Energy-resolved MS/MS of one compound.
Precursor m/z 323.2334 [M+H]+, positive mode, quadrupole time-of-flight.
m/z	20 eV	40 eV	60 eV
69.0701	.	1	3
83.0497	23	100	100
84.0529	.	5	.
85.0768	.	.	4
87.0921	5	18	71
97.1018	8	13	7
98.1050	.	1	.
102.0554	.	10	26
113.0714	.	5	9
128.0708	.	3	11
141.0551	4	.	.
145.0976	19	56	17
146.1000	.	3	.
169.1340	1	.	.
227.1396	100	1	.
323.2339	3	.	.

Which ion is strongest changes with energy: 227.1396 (C11H19N2O3+) at the low end, 83.0497 (C5H7O+) at the high end.
{"fragments": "227.1396 C11H19N2O3+; 145.0976 C6H13N2O2+; 128.0708 C6H10NO2+; 102.0554 C4H8NO2+; 97.1018 C7H13+; 87.0921 C4H11N2+; 83.0497 C5H7O+", "formula": "C18H30N2O3", "smiles": "CC1CCCC(OCC(=O)N2CCN(C(=O)C3CC3C)CC2)C1"}
